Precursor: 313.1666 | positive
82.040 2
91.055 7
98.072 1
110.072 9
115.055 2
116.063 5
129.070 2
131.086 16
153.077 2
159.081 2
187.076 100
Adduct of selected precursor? [M+H]+. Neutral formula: C17H20N4O2. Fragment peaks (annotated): 187.076 C12H11O2+; 131.086 C10H11+; 116.063 C9H8+; 110.072 C5H8N3+. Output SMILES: CCn1cnnc1CNC(=O)c1oc2c(C)ccc(C)c2c1C. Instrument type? Bruker timsTOF Pro 2. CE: 40 eV. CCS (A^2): 181.3.
